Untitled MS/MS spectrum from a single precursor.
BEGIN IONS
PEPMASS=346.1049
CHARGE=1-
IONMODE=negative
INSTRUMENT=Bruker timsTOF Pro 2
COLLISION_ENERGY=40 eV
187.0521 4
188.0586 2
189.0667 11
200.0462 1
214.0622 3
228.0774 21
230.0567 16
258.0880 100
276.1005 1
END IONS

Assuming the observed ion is [M-H]-, M is 346.1049 + 1.0073 = 347.1122 Da.
Formula: C16H17N3O6, +1.3 ppm, RDBE 10 (one of 79 candidates at 10 ppm).
Candidate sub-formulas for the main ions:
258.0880 C13H12N3O3-, loss of C3H4O3
230.0567 C11H8N3O3-, loss of C5H8O3
228.0774 C12H10N3O2-, loss of C4H6O4
214.0622 C11H8N3O2-, loss of C5H8O4
189.0667 C10H9N2O2-, loss of C6H7NO4
187.0521 C10H7N2O2-, loss of C6H9NO4
Substructure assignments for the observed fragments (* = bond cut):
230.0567 *N(*)C(=O)c1ccc2c(=O)n(CC)c(=O)[nH]c2c1
189.0667 *c1ccc2c(=O)n(CC)c(=O)[nH]c2c1
187.0521 *c1ccc2c(=O)n(CC)c(=O)[nH]c2c1
Solution: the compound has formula C16H17N3O6 and SMILES CCn1c(=O)[nH]c2cc(C(=O)N3CCOC(C(=O)O)C3)ccc2c1=O.
